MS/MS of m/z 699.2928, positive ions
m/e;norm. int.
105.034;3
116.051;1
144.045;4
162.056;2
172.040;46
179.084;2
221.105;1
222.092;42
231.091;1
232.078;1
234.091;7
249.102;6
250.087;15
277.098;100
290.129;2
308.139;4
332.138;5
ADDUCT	[2M+H]+
FORMULA	C20H19N3O3
FRAGMENTS	332.138 C20H18N3O2+, 308.139 C18H18N3O2+, 277.098 C17H13N2O2+, 249.102 C16H13N2O+, 172.040 C10H6NO2+, 144.045 C9H6NO+, 105.034 C7H5O+
SMILES	c1c(CN(C)C(C)=O)cccc1NC(=O)c1ncoc1-c1ccccc1
INSTRUMENT	Bruker timsTOF Pro 2
COLLISION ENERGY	60 eV
CCS	239.8
